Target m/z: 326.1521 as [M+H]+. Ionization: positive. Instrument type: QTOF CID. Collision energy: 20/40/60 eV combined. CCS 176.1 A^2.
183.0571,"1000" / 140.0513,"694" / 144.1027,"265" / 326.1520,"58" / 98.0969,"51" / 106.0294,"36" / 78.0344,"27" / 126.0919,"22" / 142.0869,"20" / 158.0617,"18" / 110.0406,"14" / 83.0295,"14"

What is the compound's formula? C15H20FN3O4. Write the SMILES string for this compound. COc1ccnc(CNC(=O)N2CCC(C)(C(=O)O)CC2)c1F.
